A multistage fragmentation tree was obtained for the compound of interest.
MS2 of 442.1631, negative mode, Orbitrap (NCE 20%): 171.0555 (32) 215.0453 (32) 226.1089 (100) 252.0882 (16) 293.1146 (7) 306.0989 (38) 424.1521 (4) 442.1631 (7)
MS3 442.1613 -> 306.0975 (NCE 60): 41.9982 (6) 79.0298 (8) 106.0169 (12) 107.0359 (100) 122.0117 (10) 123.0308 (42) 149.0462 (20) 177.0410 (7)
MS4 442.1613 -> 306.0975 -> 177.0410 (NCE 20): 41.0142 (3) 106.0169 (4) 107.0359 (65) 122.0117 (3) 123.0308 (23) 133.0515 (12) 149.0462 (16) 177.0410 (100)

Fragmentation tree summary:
C23H20N7O3- -(C7H8N2O)-> C16H12N5O2- -(C9H7N)-> C7H5N4O2-
Q: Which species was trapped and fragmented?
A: [M-H]-
Q: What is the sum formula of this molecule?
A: C23H21N7O3
Q: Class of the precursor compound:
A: Organoheterocyclic compounds > Benzodiazepines
Q: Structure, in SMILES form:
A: O=C(CC1NC(=O)c2ccccc2NC1=O)Nc1n[nH]c(CCc2c[nH]c3ccccc23)n1
